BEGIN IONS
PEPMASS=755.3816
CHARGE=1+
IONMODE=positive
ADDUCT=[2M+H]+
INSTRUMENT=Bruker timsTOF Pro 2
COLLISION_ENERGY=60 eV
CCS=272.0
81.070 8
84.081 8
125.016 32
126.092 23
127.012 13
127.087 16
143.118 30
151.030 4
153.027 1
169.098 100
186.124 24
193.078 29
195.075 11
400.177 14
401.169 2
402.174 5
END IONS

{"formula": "C20H28ClN3O2", "fragments": "193.078 C12H14Cl+; 186.124 C8H16N3O2+; 169.098 C8H13N2O2+; 143.118 C7H15N2O+; 125.016 C7H6Cl+", "smiles": "CC(=O)N1CCC(NC(=O)NC(c2cccc(Cl)c2)C2CCCC2)CC1"}
